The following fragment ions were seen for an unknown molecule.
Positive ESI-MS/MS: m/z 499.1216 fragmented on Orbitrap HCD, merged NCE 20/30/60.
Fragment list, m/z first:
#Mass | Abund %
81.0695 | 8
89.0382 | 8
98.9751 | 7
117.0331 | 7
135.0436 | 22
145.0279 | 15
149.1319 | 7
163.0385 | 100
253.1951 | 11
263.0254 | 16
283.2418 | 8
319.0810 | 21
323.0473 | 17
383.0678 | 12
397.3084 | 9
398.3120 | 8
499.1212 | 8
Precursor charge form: [M+H-H2O]+. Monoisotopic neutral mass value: 516.1268. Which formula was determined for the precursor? C25H23O11+. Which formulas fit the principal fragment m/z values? 319.0810 C16H15O7+, 163.0385 C9H7O3+, 135.0436 C8H7O2+. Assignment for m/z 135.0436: C8H7O2+. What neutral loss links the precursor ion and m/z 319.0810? C9H8O4. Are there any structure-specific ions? 163.0385 = caffeoyl acylium. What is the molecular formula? C25H24O12. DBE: 14. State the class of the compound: Organic oxygen compounds > Organooxygen compounds. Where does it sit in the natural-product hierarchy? Shikimates and Phenylpropanoids / Phenylpropanoids (C6-C3) / Cinnamic acids and derivatives. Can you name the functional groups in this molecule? carboxylic acid, ester, phenol, alcohol, benzene ring. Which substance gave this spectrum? 1,4-Dicaffeoylquinic acid. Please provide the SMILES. O=C(C=Cc1ccc(O)c(O)c1)OC1C(O)CC(OC(=O)C=Cc2ccc(O)c(O)c2)(C(=O)O)CC1O.
